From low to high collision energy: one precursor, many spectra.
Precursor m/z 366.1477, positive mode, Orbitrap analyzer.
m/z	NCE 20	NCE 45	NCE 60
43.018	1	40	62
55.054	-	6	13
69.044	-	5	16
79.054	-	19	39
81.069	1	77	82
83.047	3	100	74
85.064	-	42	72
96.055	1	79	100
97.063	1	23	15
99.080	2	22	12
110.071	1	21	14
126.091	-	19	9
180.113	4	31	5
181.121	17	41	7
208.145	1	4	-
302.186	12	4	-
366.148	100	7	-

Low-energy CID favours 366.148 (C17H24N3O4S+), whereas high-energy CID favours 96.055 (C4H6N3+).
1. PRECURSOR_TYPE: [M+H]+
2. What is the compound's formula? C17H23N3O4S
3. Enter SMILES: O=S(=O)(CCOc1ccccc1)Nc1cnn(CC2CCCCO2)c1
